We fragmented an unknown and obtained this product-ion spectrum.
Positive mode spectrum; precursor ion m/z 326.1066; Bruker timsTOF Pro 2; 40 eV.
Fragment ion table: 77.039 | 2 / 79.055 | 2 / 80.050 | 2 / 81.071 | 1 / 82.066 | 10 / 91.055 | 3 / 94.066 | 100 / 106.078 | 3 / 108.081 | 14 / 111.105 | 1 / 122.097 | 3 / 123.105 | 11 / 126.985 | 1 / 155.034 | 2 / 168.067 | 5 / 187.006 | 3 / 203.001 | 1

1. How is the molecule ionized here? [M+H]+
2. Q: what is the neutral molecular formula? C15H19NO5S
3. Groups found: ester; methoxy; sulfonamide; furan
4. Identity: methyl 5-methyl-4-({tricyclo[3.2.1.0,2,4]octan-3-yl}sulfamoyl)furan-2-carboxylate
5. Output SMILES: C1CC2CC1C1C(NS(=O)(=O)c3cc(C(=O)OC)oc3C)C21
